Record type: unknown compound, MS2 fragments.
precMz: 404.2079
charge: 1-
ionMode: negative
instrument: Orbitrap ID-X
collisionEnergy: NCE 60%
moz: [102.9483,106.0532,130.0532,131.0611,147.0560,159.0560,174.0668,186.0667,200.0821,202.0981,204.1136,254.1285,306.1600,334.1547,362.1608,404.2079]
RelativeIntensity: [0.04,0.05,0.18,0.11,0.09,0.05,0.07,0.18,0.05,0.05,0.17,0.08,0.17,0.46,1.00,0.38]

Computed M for [M-H]-: 404.2079 + 1.0073 = 405.2152
5 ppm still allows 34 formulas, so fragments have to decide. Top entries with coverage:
C18H28ClN9 -1.1 ppm, 94%
C23H27N5O2 -3.2 ppm, 98%
C14H29FN9O2P -3.5 ppm, 97%
Equal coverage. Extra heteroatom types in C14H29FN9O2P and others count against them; C23H27N5O2 stands (-3.2 ppm, RDBE 13).
Interpretation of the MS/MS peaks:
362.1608 C20H20N5O2-, loss of propene (C3H6)
254.1285 C15H16N3O-, loss of C8H10N2O
204.1136 C11H14N3O-, loss of C12H12N2O
186.0667 C10H8N3O-, loss of C13H18N2O
147.0560 C8H7N2O-, loss of C15H19N3O
131.0611 C8H7N2-, loss of C15H19N3O2
130.0532 C8H6N2-, loss of C15H20N3O2
Result: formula C23H27N5O2, SMILES Cc1nc2ccc(C(=O)N3CCC4(CC3)CC(=O)c3c(cnn3C(C)C)C4)cc2[nH]1
